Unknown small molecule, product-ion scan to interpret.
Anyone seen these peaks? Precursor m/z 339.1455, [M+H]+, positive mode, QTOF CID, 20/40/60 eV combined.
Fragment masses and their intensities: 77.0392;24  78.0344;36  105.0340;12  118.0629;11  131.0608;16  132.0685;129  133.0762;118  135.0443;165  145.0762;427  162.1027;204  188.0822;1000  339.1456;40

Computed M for [M+H]+: 339.1455 - 1.0073 = 338.1382
Formula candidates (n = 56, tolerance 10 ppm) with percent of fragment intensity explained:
C18H18N4O3 +1.0 ppm, 100%
C15H19FN4O4 -2.4 ppm, 100%
C16H23N2O4P -3.9 ppm, 100%
C12H19N8O2P +4.0 ppm, 100%
C17H23ClN2O3 -4.4 ppm, 100%
Result: C18H18N4O3 (+1.0 ppm, RDBE 12). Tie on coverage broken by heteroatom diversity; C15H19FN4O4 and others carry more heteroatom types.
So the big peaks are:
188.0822 C10H10N3O+, loss of C8H9NO2
162.1027 C9H12N3+, loss of C9H7NO3
145.0762 C9H9N2+, loss of C9H10N2O3
135.0443 C8H7O2+, loss of C10H12N4O; methylenedioxybenzyl or methoxybenzoyl
132.0685 C8H8N2+, loss of C10H11N2O3
Candidate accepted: O=C(NCCc1cn2ccccc2n1)NCc1ccc2c(c1)OCO2, C18H18N4O3.
